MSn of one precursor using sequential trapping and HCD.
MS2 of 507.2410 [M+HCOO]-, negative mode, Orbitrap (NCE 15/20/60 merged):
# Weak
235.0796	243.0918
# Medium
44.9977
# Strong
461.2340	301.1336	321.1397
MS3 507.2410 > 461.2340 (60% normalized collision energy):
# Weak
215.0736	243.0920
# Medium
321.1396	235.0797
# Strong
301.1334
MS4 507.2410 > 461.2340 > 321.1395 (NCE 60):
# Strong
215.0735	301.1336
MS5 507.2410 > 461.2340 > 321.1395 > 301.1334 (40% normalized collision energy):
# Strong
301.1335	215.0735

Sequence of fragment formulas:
C28H32FN4O4- -(CH2O2)-> C27H30FN4O2-
1. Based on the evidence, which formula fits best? C27H31FN4O2
2. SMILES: O=C(NCCN1CCCC1)c1cc(-c2ccc(CN3CCOCC3)cc2)nc2ccc(F)cc12
